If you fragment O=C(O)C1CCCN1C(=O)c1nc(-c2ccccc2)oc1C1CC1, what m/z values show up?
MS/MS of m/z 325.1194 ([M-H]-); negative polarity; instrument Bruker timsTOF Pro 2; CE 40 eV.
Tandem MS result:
85.0299,0.35 [C4H5O2-]
119.0511,0.12
120.0432,0.08
121.0293,0.10 [C7H5O2-]
129.0350,0.10 [C9H5O-]
135.0571,0.09 [C7H7N2O-]
136.0777,0.06
144.0456,0.67 [C9H6NO-]
147.0557,0.05 [C8H7N2O-]
168.0462,0.58 [C11H6NO-]
182.0601,0.05 [C12H8NO-]
183.0692,0.13 [C12H9NO-]
184.0778,0.81 [C12H10NO-]
210.0570,0.17 [C13H8NO2-]
212.0723,0.06 [C13H10NO2-]
213.0658,0.06 [C12H9N2O2-]
235.0901,0.07 [C15H11N2O-]
253.0992,0.17 [C15H13N2O2-]
281.1301,1.00 [C17H17N2O2-]
Ion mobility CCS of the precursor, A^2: 192.2
